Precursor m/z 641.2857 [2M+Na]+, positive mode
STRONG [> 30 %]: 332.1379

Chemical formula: C18H19N3O2. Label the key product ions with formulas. 332.1379 C18H19N3NaO2+. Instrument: Bruker timsTOF Pro 2. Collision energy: 40 eV. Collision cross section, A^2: 264.2.
